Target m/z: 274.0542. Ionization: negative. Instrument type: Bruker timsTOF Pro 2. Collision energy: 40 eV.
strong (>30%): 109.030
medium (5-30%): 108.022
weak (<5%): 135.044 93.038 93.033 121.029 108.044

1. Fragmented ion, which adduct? [M-H]-
2. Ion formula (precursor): C14H12NO3S-
3. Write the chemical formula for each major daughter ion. 109.030 C6H5O2-; 108.022 C6H4O2-
4. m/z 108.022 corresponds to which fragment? C6H4O2-
5. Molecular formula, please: C14H13NO3S
6. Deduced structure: O=C(NCc1cccs1)C1COc2ccccc2O1
7. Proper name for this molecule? N-[(thiophen-2-yl)methyl]-2,3-dihydro-1,4-benzodioxine-2-carboxamide
